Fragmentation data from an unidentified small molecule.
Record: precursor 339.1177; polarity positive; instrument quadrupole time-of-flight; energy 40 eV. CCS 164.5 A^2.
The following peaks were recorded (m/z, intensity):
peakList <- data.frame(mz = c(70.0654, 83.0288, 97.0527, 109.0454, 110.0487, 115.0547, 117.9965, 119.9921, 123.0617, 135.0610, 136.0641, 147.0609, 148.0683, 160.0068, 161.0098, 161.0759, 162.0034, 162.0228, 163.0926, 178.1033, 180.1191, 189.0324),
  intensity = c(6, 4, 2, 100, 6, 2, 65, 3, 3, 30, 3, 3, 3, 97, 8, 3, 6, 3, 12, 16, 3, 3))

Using [M+H]+, the arithmetic 339.1177 - 1.0073 gives 338.1104 Da for M.
Taking C16H19FN2O3S from the 80 candidates at 10 ppm (+1.1 ppm error, RDBE 8).
Peak-by-peak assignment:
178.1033 C11H13FN+, loss of C5H7NO3S
163.0926 C11H12F+, loss of C5H8N2O3S
160.0068 C5H6NO3S+, loss of C11H14FN
135.0610 C9H8F+, loss of C7H12N2O3S
109.0454 C7H6F+, loss of C9H14N2O3S; fluorobenzyl
Parts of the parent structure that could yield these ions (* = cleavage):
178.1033 *N1CCCC1Cc1ccc(F)cc1
163.0926 *CCCC(*)Cc1ccc(F)cc1
160.0068 *S(=O)(=O)c1c(C)noc1C
135.0610 *CC(*)Cc1ccc(F)cc1
Record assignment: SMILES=c1(C)onc(C)c1S(=O)(=O)N1CCCC1Cc1ccc(F)cc1; formula=C16H19FN2O3S
